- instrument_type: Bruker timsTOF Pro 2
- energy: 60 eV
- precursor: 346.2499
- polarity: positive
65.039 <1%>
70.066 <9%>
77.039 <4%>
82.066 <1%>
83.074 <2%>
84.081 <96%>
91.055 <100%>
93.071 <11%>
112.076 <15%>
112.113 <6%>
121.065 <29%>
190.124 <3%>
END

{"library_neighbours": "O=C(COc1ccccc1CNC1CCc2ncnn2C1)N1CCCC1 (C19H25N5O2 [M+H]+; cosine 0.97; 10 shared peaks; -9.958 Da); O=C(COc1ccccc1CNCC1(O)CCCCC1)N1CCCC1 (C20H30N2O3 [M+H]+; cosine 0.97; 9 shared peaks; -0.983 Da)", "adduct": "[M+H]+", "neutral_mass": "345.2416", "candidate_formulas": "C19H36ClNO2 (-2.4 ppm), C20H31N3O2 (+2.9 ppm), C10H29F2N9O2 (+4.0 ppm), C13H28FN9O (+7.4 ppm), C15H29F2N7 (-7.6 ppm); 14 CHNOPSFCl formulas within 10 ppm", "formula": "C20H31N3O2", "fragments": "121.065 C8H9O+; 112.113 C7H14N+; 112.076 C6H10NO+; 93.071 C7H9+; 91.055 C7H7+; 84.081 C5H10N+; 77.039 C6H5+; 70.066 C4H8N+", "smiles": "CN1CCCC(CNCc2ccccc2OCC(=O)N2CCCC2)C1"}
